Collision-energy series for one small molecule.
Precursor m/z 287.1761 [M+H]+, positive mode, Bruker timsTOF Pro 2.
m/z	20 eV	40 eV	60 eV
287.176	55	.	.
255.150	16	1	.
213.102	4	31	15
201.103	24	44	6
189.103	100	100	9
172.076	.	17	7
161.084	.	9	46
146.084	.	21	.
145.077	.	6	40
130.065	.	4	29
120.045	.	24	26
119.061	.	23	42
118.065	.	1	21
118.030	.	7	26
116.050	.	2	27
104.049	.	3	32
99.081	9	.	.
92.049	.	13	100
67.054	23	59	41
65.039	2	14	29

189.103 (C11H13N2O+) dominates at low energy and 92.049 (C6H6N+) at high energy.
1. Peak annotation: 255.150 C16H19N2O+; 213.102 C13H13N2O+; 201.103 C12H13N2O+; 189.103 C11H13N2O+; 172.076 C11H10NO+; 161.084 C10H11NO+; 146.084 C9H10N2+; 145.077 C9H9N2+
2. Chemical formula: C17H22N2O2
3. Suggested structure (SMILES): c1c(NC(COC)C2CC2)cccc1-c1nc(C)c(C)o1
